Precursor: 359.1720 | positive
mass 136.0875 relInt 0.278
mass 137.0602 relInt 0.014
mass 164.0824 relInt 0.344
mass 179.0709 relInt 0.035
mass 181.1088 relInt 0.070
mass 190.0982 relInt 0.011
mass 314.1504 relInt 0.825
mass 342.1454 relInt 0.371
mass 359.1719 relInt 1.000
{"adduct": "[M+H]+", "formula": "C18H22N4O4", "fragments": "342.1454 C18H20N3O4+, 314.1504 C17H20N3O3+, 164.0824 C8H10N3O+", "smiles": "COc1ccc(OCCC(=O)N2CCc3c(cnn3C)C2C(N)=O)cc1", "instrument": "Bruker timsTOF Pro 2", "collision_energy": "20 eV", "ccs": "177.4"}
